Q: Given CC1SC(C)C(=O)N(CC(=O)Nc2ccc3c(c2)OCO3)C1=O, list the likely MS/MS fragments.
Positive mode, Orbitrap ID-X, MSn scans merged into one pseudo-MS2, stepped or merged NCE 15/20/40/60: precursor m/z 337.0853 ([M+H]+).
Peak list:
{"data": [[337.0849,6,"C15H17N2O5S+"],[200.0375,100,"C8H10NO3S+"],[172.0427,87,"C7H10NO2S+"],[144.0476,72,"C6H10NOS+"],[138.0548,6,"C7H8NO2+"],[116.0526,85,"C5H10NS+"],[99.0261,38,"C5H7S+"],[82.0649,5,"C5H8N+"],[80.0493,5,"C5H6N+"],[73.0105,42,"C3H5S+"],[58.9949,5,"C2H3S+"],[57.0572,11,"C3H7N+"],[56.0494,27,"C3H6N+"],[55.0542,7],[44.9793,11,"CHS+"],[44.0494,10,"C2H6N+"]]}
